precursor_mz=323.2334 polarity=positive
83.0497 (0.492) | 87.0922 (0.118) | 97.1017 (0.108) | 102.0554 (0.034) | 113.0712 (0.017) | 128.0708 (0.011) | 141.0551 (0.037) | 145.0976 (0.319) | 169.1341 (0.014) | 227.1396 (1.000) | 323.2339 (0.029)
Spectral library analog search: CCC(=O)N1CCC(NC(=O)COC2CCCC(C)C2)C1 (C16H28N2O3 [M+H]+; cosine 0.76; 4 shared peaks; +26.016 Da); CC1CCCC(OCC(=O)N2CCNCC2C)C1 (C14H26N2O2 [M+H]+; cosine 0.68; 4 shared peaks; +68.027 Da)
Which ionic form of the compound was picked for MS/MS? [M+H]+
Formulas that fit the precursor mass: C18H30N2O3 (+1.5 ppm), C13H31ClN6O (+4.1 ppm), C18H30F4 (-7.0 ppm), C13H28F2N6O (-9.8 ppm), C14H26N8O (+9.8 ppm); 16 CHNOPSFCl formulas within 10 ppm
Molecular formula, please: C18H30N2O3
MS2 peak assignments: 227.1396 C11H19N2O3+, 145.0976 C6H13N2O2+, 97.1017 C7H13+, 87.0922 C4H11N2+, 83.0497 C5H7O+
To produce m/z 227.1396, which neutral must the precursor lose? C7H12
What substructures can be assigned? amide, piperazine
Exam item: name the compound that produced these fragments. 2-[(3-methylcyclohexyl)oxy]-1-[4-(2-methylcyclopropanecarbonyl)piperazin-1-yl]ethan-1-one
Enter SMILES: CC1CCCC(OCC(=O)N2CCN(C(=O)C3CC3C)CC2)C1
Instrument: Bruker timsTOF Pro 2
Energy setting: 20/40/60 eV combined
CCS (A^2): 189.5
